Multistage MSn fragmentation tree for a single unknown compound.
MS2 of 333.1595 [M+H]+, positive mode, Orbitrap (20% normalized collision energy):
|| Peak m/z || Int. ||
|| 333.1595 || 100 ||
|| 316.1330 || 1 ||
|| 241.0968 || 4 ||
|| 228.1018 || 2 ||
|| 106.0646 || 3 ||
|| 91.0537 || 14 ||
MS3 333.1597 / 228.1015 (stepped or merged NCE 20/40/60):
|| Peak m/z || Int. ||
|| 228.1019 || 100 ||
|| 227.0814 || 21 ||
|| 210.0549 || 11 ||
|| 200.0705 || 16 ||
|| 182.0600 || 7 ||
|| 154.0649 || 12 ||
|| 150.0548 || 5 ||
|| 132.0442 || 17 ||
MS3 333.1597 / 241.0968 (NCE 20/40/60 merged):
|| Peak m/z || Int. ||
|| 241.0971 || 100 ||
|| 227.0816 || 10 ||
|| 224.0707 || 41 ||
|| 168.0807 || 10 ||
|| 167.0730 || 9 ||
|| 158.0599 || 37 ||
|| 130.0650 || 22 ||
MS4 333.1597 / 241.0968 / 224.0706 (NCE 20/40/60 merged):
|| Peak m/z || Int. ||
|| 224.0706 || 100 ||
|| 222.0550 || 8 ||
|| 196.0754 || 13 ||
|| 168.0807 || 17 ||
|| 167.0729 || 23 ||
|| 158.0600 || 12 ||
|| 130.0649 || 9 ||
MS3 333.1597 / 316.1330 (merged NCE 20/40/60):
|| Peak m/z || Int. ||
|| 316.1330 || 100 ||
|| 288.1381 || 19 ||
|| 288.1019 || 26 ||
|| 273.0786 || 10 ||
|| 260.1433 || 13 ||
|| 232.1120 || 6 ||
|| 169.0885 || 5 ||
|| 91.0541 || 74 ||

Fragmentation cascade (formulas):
C21H21N2O2+, minus C7H8 gives C14H13N2O2+, minus H3N gives C14H10NO2+
C21H21N2O2+, minus H3N gives C21H18NO2+
1. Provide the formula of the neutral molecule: C21H20N2O2
2. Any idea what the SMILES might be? CC(=NCc1ccccc1)c1c(O)c2cccc3c2n(c1=O)CCC3
